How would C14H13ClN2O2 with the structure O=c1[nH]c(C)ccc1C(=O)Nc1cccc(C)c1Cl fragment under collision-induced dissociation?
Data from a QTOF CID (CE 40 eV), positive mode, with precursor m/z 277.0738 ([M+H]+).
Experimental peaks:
minor, up to 5%: m/z 224.0951 [C14H12N2O+]
intermediate, 5 to 30%: m/z 108.0452 [C6H6NO+] 80.0499 [C5H6N+]
dominant, over 30%: m/z 136.0402 [C7H6NO2+]
